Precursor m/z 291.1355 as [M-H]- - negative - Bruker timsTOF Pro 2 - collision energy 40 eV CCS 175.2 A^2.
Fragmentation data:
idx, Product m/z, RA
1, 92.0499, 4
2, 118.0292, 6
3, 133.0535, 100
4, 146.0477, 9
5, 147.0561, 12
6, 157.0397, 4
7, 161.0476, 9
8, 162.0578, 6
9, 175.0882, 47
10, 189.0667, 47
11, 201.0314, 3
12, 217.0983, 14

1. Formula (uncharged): C15H20N2O4
2. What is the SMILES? CCOC(=O)CN(CC)C(=O)c1ccc(NC(C)=O)cc1
3. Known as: ethyl 2-[1-(4-acetamidophenyl)-N-ethylformamido]acetate
